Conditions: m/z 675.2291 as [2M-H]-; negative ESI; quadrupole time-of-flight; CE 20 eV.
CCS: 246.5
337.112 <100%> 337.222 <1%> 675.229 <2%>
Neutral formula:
C18H15FN4O2
Sum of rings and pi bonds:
13
